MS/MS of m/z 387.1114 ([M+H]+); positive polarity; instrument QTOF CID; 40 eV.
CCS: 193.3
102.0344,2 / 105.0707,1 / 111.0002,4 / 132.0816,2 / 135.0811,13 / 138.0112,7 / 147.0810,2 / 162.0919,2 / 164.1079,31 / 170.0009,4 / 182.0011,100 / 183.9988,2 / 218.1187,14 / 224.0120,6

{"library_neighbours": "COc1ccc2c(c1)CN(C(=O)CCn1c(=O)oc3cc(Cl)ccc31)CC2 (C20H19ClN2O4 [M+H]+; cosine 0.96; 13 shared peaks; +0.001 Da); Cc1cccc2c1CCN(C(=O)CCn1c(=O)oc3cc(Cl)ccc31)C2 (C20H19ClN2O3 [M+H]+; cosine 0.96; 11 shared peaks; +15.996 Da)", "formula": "C20H19ClN2O4", "fragments": "218.1187 C13H16NO2+; 182.0011 C8H5ClNO2+; 164.1079 C10H14NO+", "smiles": "COc1cccc2c1CCN(C(=O)CCn1c(=O)oc3cc(Cl)ccc31)C2"}
